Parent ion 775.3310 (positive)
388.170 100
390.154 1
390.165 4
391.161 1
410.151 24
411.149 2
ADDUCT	[2M+H]+
NEUTRAL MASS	387.1617
FORMULA	C20H25N3O3S
INSTRUMENT	Bruker timsTOF Pro 2
COLLISION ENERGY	20 eV
CCS	274.5
